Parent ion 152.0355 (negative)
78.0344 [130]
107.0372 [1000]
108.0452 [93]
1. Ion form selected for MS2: [M-H]-
2. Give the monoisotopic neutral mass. 153.0426
3. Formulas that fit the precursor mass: C7H7NO3 (+1.2 ppm), C5H9F2NS (+2.6 ppm)
4. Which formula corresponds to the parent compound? C7H7NO3
5. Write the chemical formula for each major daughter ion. 108.0452 C6H6NO-; 107.0372 C6H5NO-; 78.0344 C5H4N-
6. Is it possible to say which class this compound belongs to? Benzenoids > Benzene and substituted derivatives > Benzoic acids and derivatives
7. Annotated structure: Nc1ccc(O)c(C(=O)O)c1
8. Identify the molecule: 5-Aminosalicylic acid
9. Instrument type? Orbitrap ID-X
10. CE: 60% (normalized)
